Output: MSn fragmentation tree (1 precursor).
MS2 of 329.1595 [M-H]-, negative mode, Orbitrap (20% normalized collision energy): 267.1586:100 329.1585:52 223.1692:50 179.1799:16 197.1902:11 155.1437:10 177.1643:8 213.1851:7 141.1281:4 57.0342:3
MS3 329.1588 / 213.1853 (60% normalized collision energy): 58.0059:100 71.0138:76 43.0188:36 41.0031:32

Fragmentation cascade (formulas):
C16H25O7-, minus C3O5 gives C13H25O2-
Formula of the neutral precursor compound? C16H26O7
So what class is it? Carboxylic acids and derivatives / Tricarboxylic acids and derivatives
Enter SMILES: CCCCCCCCCCC1C(=O)OC(C(=O)O)C1(O)C(=O)O
